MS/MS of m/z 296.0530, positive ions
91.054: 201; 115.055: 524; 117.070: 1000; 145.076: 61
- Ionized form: [M+H]+
- Possible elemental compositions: C10H7F2N7S (+1.9 ppm), C12H13N3O2S2 (+2.7 ppm), C10H15FNO4PS (+4.7 ppm), C11H9N3O7 (+5.7 ppm); 56 CHNOPSFCl formulas within 10 ppm
- Proposed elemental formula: C12H13N3O2S2
- Is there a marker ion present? 91.054 = benzyl/tropylium
- SMILES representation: Cc1nnc(NS(=O)(=O)c2ccc3c(c2)CCC3)s1
- Instrument: Bruker timsTOF Pro 2
- Energy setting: 40 eV
- Collision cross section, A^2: 165.5
